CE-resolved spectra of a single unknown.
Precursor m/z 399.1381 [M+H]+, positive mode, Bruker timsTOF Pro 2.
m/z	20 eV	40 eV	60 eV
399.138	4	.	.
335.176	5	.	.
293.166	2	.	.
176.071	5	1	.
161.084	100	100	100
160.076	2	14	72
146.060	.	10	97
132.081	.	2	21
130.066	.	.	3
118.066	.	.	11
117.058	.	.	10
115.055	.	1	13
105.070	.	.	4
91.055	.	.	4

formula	C21H22N2O4S
smiles	CC(=O)N1CCCc2ccc(S(=O)(=O)Nc3ccc4oc(C)c(C)c4c3)cc21
